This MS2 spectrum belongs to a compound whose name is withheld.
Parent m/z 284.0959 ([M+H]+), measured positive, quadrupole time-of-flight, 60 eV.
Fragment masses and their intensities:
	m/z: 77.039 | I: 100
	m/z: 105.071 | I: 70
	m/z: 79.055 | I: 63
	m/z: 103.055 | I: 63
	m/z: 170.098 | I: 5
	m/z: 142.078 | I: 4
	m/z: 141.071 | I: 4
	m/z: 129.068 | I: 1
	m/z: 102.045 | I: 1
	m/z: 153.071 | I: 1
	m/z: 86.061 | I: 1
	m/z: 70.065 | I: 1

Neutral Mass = 283.0878
Precursor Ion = C13H18NO4S+
Fragments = 105.071 C8H9+; 103.055 C8H7+; 77.039 C6H5+
Formula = C13H17NO4S
Smiles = OC(=O)C1CCN(S(=O)(=O)c2ccc(C)c(C)c2)C1
Name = 1-(3,4-dimethylbenzenesulfonyl)pyrrolidine-3-carboxylic acid
